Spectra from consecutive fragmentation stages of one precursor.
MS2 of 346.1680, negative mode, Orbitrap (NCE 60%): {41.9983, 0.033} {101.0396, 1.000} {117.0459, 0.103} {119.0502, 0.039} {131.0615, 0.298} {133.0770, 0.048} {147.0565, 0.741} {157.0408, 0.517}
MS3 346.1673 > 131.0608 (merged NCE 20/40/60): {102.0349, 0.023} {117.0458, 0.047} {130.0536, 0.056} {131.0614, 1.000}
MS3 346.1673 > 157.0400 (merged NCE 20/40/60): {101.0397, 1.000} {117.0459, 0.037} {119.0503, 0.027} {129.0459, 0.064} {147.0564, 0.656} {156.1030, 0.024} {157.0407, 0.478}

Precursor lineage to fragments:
C20H20N5O- -(C12H13N3O)-> C8H7N2-
C20H20N5O- -(C11H15N3)-> C9H5N2O-
ADDUCT	[M-H]-
FORMULA	C20H21N5O
SMILES	O=C(Cc1[nH]nc2ccccc12)N1Cc2ncccc2N2CCCC2C1
